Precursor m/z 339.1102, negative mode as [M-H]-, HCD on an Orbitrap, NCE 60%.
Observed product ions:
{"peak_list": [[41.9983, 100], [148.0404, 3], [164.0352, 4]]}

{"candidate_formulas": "C17H16N4O4 (+0.9 ppm), C9H17F5N4O4 (+1.4 ppm), C13H21FO9 (+1.5 ppm), C10H13F5N8 (-2.5 ppm), C11H17N8O3P (+4.0 ppm); 35 CHNOPSFCl formulas within 5 ppm", "formula": "C17H16N4O4", "fragments": "164.0352 C8H6NO3-, 148.0404 C8H6NO2-, 41.9983 CNO-", "rdbe": "12", "smiles": "CCn1cccc1-c1noc(CNC(=O)c2ccc3c(c2)OCO3)n1"}
